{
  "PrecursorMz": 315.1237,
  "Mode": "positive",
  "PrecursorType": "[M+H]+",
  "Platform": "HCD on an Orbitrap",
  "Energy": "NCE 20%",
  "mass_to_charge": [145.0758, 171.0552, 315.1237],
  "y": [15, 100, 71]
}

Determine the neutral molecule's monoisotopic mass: 314.1168
Formula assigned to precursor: C19H15N4O+
Assign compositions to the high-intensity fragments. 171.0552 C10H7N2O+, 145.0758 C9H9N2+
Identify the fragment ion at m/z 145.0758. C9H9N2+
Anyone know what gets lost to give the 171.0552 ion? C9H8N2
Which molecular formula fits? C19H14N4O
double_bond_equivalents: 15
Which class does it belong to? Quinolines and derivatives
Groups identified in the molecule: urea; benzene ring; pyridine
Give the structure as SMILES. O=C(Nc1ccc2ncccc2c1)Nc1ccc2ncccc2c1
Structure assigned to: 1,3-Di-6-quinolylurea
